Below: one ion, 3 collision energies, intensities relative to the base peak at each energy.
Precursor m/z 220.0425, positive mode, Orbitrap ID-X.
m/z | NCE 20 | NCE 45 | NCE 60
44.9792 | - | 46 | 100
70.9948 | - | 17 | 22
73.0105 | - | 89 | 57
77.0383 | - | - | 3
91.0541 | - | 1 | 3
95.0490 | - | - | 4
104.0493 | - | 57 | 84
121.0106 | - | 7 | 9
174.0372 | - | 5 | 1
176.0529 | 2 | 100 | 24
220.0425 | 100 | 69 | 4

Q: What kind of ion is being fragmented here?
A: [M+H]+
Q: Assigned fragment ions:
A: 176.0529 C10H10NS+
Q: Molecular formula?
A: C11H9NO2S
Q: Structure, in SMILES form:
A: Cc1nc(-c2ccccc2)sc1C(=O)O
